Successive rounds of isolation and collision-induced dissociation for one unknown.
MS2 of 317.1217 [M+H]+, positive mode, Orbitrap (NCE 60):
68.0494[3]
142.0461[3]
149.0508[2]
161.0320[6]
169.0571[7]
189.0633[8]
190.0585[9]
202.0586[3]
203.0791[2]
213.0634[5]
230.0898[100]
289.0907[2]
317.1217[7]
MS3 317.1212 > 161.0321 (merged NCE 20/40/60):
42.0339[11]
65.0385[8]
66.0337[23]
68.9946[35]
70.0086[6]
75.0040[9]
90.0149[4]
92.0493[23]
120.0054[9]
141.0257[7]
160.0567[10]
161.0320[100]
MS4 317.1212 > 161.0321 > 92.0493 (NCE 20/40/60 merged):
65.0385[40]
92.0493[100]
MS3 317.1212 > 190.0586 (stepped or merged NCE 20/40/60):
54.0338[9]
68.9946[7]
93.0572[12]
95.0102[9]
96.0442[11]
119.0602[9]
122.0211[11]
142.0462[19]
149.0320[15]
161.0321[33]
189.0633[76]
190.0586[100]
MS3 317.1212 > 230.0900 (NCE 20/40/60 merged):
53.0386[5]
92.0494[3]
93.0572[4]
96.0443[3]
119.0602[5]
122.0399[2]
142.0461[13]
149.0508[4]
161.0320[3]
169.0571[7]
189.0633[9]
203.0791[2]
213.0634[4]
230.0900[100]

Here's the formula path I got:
C13H16F3N4O2+ -(C7H12N2O2)-> C6H4F3N2+
C13H16F3N4O2+ -(C6H9NO2)-> C7H7F3N3+
C13H16F3N4O2+ -(C3H5NO2)-> C10H11F3N3+
Give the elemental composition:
C13H15F3N4O2
What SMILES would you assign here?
Cc1nc(N2CCC(N3CCOC3=O)C2)cc(C(F)(F)F)n1
